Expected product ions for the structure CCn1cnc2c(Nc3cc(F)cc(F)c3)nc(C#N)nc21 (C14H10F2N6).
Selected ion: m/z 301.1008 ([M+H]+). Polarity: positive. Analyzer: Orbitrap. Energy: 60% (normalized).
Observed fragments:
# dominant
79.0177	129.0384 [C6H5F2N+]	246.0591 [C11H6F2N5+]	253.0638 [C12H6FN6+]	273.0705 [C12H7F2N6+]
# intermediate
51.0228	119.0351	174.0466	177.0264	192.0365	199.0420	219.0488	221.0638	226.0530 [C11H5FN5+]
